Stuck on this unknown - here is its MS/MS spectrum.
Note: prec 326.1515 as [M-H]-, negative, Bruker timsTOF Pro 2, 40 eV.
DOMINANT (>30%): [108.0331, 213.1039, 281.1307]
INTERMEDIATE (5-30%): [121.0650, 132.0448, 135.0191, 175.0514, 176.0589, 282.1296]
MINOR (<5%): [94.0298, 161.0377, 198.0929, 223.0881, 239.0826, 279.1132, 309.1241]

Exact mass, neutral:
327.1583
Key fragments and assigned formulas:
281.1307 C17H17N2O2-, 213.1039 C13H13N2O-, 108.0331 C5H4N2O-
What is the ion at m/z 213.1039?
C13H13N2O-
Deduce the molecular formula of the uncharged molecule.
C18H21N3O3
Please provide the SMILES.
Cc1cccc(Oc2ccc(NC(=O)C3(N)CC(O)C3)cn2)c1C
